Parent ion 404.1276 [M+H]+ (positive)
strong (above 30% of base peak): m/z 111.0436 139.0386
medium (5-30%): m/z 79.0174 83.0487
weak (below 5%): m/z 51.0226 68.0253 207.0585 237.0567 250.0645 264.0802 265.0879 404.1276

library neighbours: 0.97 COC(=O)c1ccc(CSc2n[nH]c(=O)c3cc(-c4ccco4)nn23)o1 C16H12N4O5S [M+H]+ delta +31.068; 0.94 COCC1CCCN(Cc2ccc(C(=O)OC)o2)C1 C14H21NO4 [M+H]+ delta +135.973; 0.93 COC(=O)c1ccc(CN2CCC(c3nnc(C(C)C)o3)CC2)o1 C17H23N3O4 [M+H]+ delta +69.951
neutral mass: 403.1202
candidate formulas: C19H21N3O5S (+0.3 ppm), C16H25ClF3NO3S (+1.9 ppm), C22H17F4NO2 (+1.9 ppm), C20H14FN7O2 (+2.5 ppm); 78 CHNOPSFCl formulas within 5 ppm
formula: C19H21N3O5S
smiles: c1(CSc2c(CCC)cnc3c2c(=O)n(C)c(=O)n3C)ccc(C(=O)OC)o1
instrument: Orbitrap ID-X
collision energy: stepped or merged NCE 15/20/60
